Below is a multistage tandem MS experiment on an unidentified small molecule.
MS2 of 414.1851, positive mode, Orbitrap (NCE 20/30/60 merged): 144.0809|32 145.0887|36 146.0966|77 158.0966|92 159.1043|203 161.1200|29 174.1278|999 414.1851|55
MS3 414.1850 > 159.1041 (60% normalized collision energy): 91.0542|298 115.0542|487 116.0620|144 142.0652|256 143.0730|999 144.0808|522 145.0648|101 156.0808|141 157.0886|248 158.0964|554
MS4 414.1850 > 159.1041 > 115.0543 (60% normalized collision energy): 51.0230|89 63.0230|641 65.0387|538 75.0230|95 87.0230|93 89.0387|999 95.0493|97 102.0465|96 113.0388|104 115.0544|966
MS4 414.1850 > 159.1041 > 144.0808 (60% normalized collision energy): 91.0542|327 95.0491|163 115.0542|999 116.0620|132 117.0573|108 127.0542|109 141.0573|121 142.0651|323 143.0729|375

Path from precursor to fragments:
C22H28N3O3S+ -(C11H15N2O3S)-> C11H13N+ -(C2H6N)-> C9H7+
C22H28N3O3S+ -(C11H15N2O3S)-> C11H13N+ -(CH3)-> C10H10N+
Adduct: [M+H]+
Formula: C22H27N3O3S
Smiles: Cc1cc(C)c2c(c1)N(CC(=O)N1c3ccc(S(N)(=O)=O)cc3CC1C)CCC2
